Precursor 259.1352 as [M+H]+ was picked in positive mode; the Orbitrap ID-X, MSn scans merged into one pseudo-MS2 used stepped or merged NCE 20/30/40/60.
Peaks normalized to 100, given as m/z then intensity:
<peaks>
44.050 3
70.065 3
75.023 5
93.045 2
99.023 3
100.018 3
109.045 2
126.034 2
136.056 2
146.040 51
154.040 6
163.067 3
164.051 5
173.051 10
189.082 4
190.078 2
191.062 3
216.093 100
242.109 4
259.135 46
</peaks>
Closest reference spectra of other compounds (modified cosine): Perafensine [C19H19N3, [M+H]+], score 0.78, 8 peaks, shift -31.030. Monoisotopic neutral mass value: 258.1281. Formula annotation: C14H15FN4. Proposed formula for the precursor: C14H16FN4+. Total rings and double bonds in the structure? 9. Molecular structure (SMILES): Fc1ccc(-c2cncc(N3CCNCC3)n2)cc1.
